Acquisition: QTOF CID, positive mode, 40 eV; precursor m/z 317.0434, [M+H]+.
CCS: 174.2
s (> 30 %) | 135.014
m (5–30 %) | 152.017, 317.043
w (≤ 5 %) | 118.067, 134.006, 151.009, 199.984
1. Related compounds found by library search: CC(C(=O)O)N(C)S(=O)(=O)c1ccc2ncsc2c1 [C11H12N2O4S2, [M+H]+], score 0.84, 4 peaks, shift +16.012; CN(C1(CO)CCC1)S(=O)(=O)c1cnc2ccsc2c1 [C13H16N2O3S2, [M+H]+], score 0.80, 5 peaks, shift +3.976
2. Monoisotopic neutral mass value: 316.0352
3. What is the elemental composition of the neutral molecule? C12H13FN2O3S2
4. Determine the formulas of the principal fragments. 199.984 C7H6NO2S2+; 135.014 C4H6FNOS+; 134.006 C7H4NS+; 118.067 C5H9FNO+
5. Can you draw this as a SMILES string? O=S(=O)(c1ccc2ncsc2c1)N1CCOC(CF)C1
